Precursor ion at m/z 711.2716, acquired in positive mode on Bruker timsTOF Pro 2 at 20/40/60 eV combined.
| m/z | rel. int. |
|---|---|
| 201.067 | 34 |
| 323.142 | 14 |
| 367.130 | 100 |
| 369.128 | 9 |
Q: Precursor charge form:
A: [2M+Na]+
Q: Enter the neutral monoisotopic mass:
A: 344.1406
Q: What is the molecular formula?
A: C15H24N2O5S
Q: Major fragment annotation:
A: 367.130 C15H24N2NaO5S+
Q: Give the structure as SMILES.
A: CS(=O)(=O)N1CCC(CNC(=O)C2(C(=O)O)CC3(CCC3)C2)C1
